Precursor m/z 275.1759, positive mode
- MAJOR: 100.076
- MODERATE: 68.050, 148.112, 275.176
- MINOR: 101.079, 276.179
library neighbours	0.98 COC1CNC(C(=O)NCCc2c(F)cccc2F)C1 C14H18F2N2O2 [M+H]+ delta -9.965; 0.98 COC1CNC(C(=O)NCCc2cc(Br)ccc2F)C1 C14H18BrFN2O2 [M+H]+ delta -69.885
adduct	[M+H]+
neutral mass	274.1681
formula	C16H22N2O2
fragments	148.112 C10H14N+, 100.076 C5H10NO+, 68.050 C4H6N+
groups	amide, methoxy, secondary amine, benzene ring, pyrrolidine
smiles	COC1CNC(C(=O)N2CC(C)(C)c3ccccc32)C1
instrument	Bruker timsTOF Pro 2
collision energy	20 eV
ccs	167.3
